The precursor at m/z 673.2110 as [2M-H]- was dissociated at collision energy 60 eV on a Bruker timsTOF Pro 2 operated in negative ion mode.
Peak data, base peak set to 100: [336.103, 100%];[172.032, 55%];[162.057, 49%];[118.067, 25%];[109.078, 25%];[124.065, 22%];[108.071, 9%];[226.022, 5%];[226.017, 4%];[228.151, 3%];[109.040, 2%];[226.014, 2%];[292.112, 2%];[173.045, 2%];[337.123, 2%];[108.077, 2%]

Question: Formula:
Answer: C15H19N3O4S
Question: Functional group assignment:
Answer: carboxylic acid; aniline nitrogen; sulfonamide; benzene ring; imidazole
Question: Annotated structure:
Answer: CCc1ccc(C(=O)O)cc1NS(=O)(=O)c1c[nH]c(C(C)C)n1
Question: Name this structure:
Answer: 4-ethyl-3-[2-(propan-2-yl)-1H-imidazole-4-sulfonamido]benzoic acid
